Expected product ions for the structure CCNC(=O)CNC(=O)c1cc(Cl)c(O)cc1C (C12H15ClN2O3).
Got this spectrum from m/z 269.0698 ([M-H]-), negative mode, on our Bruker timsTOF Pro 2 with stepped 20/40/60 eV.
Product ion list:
101.072 (4), 127.051 (3), 140.003 (3), 141.011 (100), 166.007 (10), 180.022 (3), 196.017 (6), 224.012 (3), 233.093 (3), 251.060 (3), 269.070 (65)
Collision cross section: 164.3
